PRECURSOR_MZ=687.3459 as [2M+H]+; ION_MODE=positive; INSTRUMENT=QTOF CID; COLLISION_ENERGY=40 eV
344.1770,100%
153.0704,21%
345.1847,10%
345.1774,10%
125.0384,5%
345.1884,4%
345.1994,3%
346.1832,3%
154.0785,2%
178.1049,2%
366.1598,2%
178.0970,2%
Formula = C19H22FN3O2
Precursor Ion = C38H45F2N6O4+
Smiles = CCOc1ccc(CNC2CC(=O)N(C)C2c2cccnc2)cc1F
